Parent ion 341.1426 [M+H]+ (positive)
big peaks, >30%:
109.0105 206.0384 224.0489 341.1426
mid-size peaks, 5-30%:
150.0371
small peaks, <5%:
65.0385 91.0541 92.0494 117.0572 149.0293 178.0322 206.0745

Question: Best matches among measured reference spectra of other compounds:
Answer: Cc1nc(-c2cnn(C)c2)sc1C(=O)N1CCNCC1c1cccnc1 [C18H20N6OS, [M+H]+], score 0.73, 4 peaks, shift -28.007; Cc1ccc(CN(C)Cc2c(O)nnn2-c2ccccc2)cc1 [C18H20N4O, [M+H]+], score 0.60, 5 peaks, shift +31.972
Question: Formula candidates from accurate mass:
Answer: C18H20N4OS (-1.3 ppm), C13H20F4N4S (+2.5 ppm), C13H23F2N2O4P (-3.0 ppm), C12H22ClF5N2O (+3.6 ppm); 29 CHNOPSFCl formulas within 5 ppm
Question: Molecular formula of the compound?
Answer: C18H20N4OS
Question: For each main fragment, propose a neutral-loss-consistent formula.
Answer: 206.0384 C9H8N3OS+
Question: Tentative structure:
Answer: Cc1nc(C)c(-c2cc(C(=O)NCCCc3ccccc3)n[nH]2)s1
Question: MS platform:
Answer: Orbitrap ID-X
Question: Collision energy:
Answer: NCE 20/45/60 merged
